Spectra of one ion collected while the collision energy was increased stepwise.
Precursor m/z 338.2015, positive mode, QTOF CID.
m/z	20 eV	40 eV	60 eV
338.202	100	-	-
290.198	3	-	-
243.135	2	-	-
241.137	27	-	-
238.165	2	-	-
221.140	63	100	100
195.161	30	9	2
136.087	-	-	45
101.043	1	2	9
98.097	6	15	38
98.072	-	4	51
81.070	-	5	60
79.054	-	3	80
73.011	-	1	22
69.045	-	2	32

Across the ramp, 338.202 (C16H28N5OS+) is the base peak at the low end and 221.140 (C11H17N4O+) at the high end.
1. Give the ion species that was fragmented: [M+H]+
2. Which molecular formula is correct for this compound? C16H27N5OS
3. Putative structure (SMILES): CSC1(CNC(=O)N2CCCC(Cn3nc(C)nc3C)C2)CC1
